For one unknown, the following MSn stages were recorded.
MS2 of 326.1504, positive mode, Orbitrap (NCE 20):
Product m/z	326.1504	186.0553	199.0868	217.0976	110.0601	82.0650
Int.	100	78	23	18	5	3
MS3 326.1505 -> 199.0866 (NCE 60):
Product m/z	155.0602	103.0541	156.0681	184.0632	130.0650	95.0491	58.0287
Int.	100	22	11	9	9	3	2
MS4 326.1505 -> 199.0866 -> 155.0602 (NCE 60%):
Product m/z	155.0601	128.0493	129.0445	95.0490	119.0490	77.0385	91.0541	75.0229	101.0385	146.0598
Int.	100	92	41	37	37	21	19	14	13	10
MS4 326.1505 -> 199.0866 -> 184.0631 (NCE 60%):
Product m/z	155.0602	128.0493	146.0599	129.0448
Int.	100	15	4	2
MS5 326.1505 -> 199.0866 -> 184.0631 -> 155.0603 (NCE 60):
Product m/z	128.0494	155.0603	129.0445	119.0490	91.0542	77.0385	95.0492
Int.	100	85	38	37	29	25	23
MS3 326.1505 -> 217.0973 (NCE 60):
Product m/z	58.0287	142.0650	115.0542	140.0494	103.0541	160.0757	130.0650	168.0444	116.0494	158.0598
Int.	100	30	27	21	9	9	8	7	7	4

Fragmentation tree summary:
C18H20N3O3+ -(C6H9NO2)-> C12H11N2O+ -(C2H4O)-> C10H7N2+
C18H20N3O3+ -(C6H9NO2)-> C12H11N2O+ -(CH3)-> C11H8N2O+ -(CHO)-> C10H7N2+
C18H20N3O3+ -(C6H7NO)-> C12H13N2O2+
ADDUCT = [M+H]+
FORMULA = C18H19N3O3
SMILES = c12cc(C(=O)N(C)Cc3conc3CC)ccc1c(C)cc(=O)[nH]2
